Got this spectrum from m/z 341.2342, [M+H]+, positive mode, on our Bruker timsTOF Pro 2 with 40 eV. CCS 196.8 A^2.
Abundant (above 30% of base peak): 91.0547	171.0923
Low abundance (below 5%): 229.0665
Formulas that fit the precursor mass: C20H28N4O (+1.8 ppm), C18H33N2O2P (-3.1 ppm), C14H33ClN4O3 (+8.2 ppm); 21 CHNOPSFCl formulas within 10 ppm. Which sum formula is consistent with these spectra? C20H28N4O. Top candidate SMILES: O=C(CCNCc1cnn(Cc2ccccc2)c1)NC1CCCCC1.
